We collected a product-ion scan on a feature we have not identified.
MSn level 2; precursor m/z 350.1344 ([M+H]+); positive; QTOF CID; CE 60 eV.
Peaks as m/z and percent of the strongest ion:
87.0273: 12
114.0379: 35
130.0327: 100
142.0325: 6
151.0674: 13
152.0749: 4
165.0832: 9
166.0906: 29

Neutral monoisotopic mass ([M+H]+): 350.1344 - 1.0073 = 349.1271 Da
Accurate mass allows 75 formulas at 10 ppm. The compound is C17H20FN3O2S (+3.1 ppm, 9 rings plus double bonds).
Given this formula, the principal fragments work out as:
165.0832 C9H10FN2+, loss of C8H11NO2S
151.0674 C8H8FN2+, loss of C9H13NO2S
142.0325 C6H8NOS+, loss of C11H13FN2O
130.0327 C5H8NOS+, loss of C12H13FN2O
Confirmed: Cc1sc(=O)n(CCC(=O)N2CCN(C)c3cc(F)ccc32)c1C (C17H20FN3O2S).
